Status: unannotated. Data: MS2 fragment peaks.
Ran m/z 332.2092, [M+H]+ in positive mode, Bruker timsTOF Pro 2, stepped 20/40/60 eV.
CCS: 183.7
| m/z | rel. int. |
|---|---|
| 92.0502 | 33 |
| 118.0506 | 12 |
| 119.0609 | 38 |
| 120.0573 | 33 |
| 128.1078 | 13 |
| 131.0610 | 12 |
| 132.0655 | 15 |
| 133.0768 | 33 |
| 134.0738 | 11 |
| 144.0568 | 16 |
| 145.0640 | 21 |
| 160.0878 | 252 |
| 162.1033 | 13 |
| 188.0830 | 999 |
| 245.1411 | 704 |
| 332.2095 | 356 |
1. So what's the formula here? C17H25N5O2
2. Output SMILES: Cc1nc2c(cc1C(=O)NCC(C)N1CCOCC1)c(C)nn2C
